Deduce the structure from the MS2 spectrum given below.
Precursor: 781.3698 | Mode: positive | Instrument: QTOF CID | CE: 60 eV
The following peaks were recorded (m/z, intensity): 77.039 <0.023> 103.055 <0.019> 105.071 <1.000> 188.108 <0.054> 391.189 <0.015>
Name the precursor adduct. [2M+H]+
Determine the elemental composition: C21H22N6O2
SMILES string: Cc1ccc(CN2C(=O)CCC2C(=O)NCc2nnnn2-c2ccccc2)cc1
